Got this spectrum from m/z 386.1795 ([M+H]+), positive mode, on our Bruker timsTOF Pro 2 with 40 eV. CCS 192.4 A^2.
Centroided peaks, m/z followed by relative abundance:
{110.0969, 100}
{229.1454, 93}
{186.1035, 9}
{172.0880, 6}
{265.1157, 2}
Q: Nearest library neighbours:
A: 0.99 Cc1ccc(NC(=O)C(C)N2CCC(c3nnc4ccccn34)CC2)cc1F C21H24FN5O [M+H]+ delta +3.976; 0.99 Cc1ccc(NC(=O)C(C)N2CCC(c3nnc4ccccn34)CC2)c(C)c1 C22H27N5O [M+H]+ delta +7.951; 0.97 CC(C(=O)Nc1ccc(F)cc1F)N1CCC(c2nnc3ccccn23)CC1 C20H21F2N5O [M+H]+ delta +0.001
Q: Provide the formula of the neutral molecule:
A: C20H21F2N5O
Q: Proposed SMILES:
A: CC(C(=O)Nc1cc(F)ccc1F)N1CCC(c2nnc3ccccn23)CC1
Q: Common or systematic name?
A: N-(2,5-difluorophenyl)-2-(4-{[1,2,4]triazolo[4,3-a]pyridin-3-yl}piperidin-1-yl)propanamide
